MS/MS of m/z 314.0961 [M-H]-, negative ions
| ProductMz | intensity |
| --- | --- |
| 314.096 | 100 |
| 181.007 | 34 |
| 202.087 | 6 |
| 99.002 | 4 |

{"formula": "C16H17N3O2S", "precursor_ion": "C16H16N3O2S-", "fragments": "202.087 C12H12NO2-, 181.007 C7H5N2O2S-, 99.002 C3H3N2S-", "smiles": "Cc1cc(C)cc(N2CC(C(=O)Nc3nccs3)CC2=O)c1", "instrument": "Orbitrap ID-X", "collision_energy": "20% (normalized)"}
